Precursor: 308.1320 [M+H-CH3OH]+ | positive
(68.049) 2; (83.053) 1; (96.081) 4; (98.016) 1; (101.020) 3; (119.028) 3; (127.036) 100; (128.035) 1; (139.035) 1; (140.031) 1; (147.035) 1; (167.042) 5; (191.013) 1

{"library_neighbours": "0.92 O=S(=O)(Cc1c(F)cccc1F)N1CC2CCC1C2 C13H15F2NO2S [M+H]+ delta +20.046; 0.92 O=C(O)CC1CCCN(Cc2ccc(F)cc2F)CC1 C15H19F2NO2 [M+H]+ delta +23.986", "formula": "C15H19F2N5O2", "precursor_ion": "C14H16F2N5O+", "fragments": "127.036 C7H5F2+, 96.081 C6H10N+", "smiles": "COC1(CO)CCN(c2nnnn2Cc2cc(F)ccc2F)CC1", "name": "(1-{1-[(2,5-difluorophenyl)methyl]-1H-1,2,3,4-tetrazol-5-yl}-4-methoxypiperidin-4-yl)methanol", "instrument": "Bruker timsTOF Pro 2", "collision_energy": "40 eV", "ccs": "165.9"}
